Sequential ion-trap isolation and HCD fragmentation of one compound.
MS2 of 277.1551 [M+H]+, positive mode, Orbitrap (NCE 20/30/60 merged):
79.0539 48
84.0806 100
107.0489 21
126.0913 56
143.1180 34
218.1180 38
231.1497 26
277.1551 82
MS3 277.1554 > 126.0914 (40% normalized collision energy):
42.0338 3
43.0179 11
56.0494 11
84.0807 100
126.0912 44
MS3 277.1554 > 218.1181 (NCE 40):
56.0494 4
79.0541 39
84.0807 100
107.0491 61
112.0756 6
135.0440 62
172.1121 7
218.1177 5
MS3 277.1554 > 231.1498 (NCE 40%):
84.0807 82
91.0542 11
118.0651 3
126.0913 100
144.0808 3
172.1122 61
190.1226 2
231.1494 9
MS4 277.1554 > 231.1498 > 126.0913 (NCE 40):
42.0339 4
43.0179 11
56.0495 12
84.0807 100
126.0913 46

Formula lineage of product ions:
C15H21N2O3+ -(C8H9NO2)-> C7H12NO+
C15H21N2O3+ -(C2H5NO)-> C13H16NO2+
C15H21N2O3+ -(CH2O2)-> C14H19N2O+ -(C7H7N)-> C7H12NO+
FORMULA	C15H20N2O3
SMILES	CC(=O)NC1CCCN(C(C(=O)O)c2ccccc2)C1
